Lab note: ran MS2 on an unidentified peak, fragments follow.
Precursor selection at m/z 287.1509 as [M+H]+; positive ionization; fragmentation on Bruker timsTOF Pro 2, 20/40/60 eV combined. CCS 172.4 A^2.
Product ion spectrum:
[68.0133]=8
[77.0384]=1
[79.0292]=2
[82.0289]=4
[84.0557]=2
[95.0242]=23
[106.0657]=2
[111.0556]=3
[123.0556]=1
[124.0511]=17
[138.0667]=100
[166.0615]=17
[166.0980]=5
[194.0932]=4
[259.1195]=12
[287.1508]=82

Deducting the [M+H]+ adduct from the precursor gives 287.1509 - 1.0073 = 286.1436 Da.
There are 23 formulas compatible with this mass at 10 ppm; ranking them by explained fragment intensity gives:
C15H18N4O2 +2.3 ppm, 100%
C12H19FN4O3 -1.7 ppm, 94%
C12H22N4O2S -9.5 ppm, 94%
C8H15FN10O +7.7 ppm, 83%
best_formula=C15H18N4O2 ppm_error=+2.3 rdbe=9
Fragment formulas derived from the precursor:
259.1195 C13H15N4O2+, loss of ethylene (C2H4)
166.0615 C7H8N3O2+, loss of C8H11N
138.0667 C6H8N3O+, loss of C9H11NO
124.0511 C5H6N3O+, loss of C10H13NO
95.0242 C4H3N2O+, loss of C11H16N2O
The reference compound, c1ccccc1NC(=O)CN(C)c1cc(OCC)ncn1, has the formula C15H18N4O2.
